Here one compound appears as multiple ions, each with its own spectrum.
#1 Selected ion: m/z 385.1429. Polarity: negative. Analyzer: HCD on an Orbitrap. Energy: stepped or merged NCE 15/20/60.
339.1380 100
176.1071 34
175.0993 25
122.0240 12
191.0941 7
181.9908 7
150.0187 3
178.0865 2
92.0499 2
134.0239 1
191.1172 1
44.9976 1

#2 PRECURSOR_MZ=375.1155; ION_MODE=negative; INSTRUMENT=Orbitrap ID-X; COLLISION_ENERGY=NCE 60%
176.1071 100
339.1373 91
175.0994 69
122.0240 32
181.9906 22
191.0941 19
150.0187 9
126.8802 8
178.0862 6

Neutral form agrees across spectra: 340.1447 from 385.1429 as [M+HCOO]-; 340.1461 from 375.1155 as [M+Cl]-.
{"formula": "C16H24N2O4S", "fragments": "from the [M+Cl]- precursor, 339.1373 C16H23N2O4S-", "smiles": "CC(C)(C)C(=O)Nc1ccc(S(=O)(=O)NCC2CCCO2)cc1"}
